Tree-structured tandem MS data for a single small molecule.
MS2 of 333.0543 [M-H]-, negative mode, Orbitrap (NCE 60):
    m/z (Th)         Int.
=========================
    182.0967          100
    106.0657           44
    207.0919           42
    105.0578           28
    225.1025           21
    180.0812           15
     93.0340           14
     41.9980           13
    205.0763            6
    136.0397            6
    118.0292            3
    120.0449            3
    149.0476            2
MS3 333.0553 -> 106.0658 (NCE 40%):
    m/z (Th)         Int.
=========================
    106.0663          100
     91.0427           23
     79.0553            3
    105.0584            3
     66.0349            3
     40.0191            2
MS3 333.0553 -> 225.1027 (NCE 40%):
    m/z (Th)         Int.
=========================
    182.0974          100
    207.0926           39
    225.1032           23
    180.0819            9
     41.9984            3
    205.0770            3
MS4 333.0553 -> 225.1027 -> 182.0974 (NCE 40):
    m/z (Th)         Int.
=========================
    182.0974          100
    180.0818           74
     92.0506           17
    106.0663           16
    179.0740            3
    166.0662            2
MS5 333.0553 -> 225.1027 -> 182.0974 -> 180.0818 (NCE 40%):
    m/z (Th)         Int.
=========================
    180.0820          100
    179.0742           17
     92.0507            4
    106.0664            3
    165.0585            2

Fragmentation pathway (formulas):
C15H13N2O5S- -(C8H5NO5S)-> C7H8N-
1. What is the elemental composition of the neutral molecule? C15H14N2O5S
2. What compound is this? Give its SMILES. Cc1cc(NS(=O)(=O)c2ccc(C(N)=O)cc2)ccc1C(=O)O
